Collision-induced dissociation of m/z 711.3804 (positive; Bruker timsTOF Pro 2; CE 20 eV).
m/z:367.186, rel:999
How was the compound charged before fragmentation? [2M+Na]+. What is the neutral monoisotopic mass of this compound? 344.1961. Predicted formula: C17H24N6O2. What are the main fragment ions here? 367.186 C17H24N6NaO2+.
